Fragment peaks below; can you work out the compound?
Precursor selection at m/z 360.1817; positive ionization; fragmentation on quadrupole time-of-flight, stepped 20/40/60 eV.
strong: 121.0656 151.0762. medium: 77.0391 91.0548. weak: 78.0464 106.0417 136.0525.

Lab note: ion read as [M+H]+, so M = 360.1817 - 1.0073 = 359.1744 Da.
50 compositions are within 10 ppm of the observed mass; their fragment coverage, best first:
C17H26FNO6 0.0 ppm, 100%
C13H25N7O3S +1.3 ppm, 100%
C13H23ClFN9 -1.3 ppm, 100%
C20H25NO5 +3.2 ppm, 100%
C18H22FN5O2 -3.7 ppm, 100%
Rather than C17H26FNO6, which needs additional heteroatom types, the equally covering C20H25NO5 is selected (+3.2 ppm, RDBE 9).
Key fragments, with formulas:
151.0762 C9H11O2+, loss of C11H15NO3
121.0656 C8H9O+, loss of C12H17NO4; methoxybenzyl
91.0548 C7H7+, loss of C13H19NO5; benzyl/tropylium
77.0391 C6H5+, loss of C14H21NO5; phenyl
It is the C20H25NO5 compound drawn as COc1ccc(CN(C)C(=O)COc2ccc(C)cc2OC)c(OC)c1.
